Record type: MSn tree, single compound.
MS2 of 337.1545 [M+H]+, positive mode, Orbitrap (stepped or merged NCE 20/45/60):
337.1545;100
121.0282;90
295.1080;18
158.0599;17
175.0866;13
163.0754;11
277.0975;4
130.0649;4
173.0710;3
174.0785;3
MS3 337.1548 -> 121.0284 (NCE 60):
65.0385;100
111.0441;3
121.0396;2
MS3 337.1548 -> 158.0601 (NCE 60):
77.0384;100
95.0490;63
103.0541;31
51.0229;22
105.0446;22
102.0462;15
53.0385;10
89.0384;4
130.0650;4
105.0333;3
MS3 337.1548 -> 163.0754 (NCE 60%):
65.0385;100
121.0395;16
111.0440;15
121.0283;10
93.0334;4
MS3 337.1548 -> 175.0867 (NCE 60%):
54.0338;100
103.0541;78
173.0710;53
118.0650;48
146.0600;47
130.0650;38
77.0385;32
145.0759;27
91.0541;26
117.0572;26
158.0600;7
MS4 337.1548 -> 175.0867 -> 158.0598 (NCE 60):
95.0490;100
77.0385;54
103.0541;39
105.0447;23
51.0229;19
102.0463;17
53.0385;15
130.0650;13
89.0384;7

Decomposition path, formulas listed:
C20H21N2O3+ -(C13H16N2O)-> C7H5O2+
C20H21N2O3+ -(C10H13NO2)-> C10H8NO+
C20H21N2O3+ -(C10H10N2O)-> C10H11O2+
C20H21N2O3+ -(C10H10O2)-> C10H11N2O+ -(H3N)-> C10H8NO+
Question: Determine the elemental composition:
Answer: C20H20N2O3
Question: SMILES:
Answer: CC(C)Oc1ccc(C(=O)NCc2cncc(-c3ccoc3)c2)cc1
